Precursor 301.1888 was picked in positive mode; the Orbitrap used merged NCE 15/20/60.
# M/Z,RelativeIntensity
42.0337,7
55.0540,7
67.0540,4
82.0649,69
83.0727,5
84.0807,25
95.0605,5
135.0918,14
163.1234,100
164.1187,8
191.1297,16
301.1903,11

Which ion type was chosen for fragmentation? [M+H]+
What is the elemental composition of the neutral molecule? C14H20N8
What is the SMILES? c1c(C2CC2)nnn1C1CCN(Cc2nnnn2C2CC2)C1
